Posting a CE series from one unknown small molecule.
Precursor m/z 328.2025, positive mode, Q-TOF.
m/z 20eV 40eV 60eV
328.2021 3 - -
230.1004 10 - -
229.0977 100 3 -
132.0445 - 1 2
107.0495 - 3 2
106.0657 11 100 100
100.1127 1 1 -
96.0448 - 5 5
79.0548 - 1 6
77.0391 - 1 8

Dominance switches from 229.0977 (C13H13N2O2+) to 106.0657 (C7H8N+) across the collision energy range.
adduct	[M+H]+
formula	C19H25N3O2
smiles	C1C(C)CCCN1Cc1ccc(NC(=O)Cc2cc(C)on2)cc1
